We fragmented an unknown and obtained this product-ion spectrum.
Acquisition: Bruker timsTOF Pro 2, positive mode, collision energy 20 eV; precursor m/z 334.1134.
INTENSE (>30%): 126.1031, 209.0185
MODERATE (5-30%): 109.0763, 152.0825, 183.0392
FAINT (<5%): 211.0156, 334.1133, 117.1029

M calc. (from [M+H]+): 334.1134 - 1.0073 = 333.1061 Da
Taking C15H16FN5OS from the 65 candidates at 10 ppm (+0.5 ppm error, RDBE 10).
Peak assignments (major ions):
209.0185 C9H6FN2OS+, loss of C6H11N3
183.0392 C8H8FN2S+, loss of C7H9N3O
152.0825 C7H10N3O+, loss of C8H7FN2S
126.1031 C6H12N3+, loss of C9H5FN2OS
109.0763 C6H9N2+, loss of C9H8FN3OS
Structural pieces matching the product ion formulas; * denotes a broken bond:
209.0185 *C(=O)Nc1nc2cc(F)c(C)cc2s1
183.0392 *Nc1nc2cc(F)c(C)cc2s1
152.0825 *C(=O)NCCc1ccn(C)n1
126.1031 *NCCc1ccn(C)n1
The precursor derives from 3-(5-fluoro-6-methyl-1,3-benzothiazol-2-yl)-1-[2-(1-methyl-1H-pyrazol-3-yl)ethyl]urea (C15H16FN5OS), SMILES Cc1cc2sc(NC(=O)NCCc3ccn(C)n3)nc2cc1F.
